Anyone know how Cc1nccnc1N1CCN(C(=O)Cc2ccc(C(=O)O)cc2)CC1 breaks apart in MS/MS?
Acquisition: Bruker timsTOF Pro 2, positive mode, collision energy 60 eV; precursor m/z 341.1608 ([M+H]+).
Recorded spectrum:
strong (>30%): m/z 93.045, 95.061, 107.050, 135.045, 136.088
medium (5-30%): m/z 77.040, 83.061, 89.039, 96.069, 109.077, 117.034, 120.057, 122.072, 134.072, 145.030, 172.076
Ion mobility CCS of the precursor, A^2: 168.3
